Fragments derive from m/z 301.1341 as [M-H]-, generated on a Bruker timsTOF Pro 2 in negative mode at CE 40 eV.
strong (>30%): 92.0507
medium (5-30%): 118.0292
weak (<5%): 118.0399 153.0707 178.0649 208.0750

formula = C20H18N2O
smiles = C(=O)(Cc1ccncc1)NC1CC1c1cccc2ccccc12
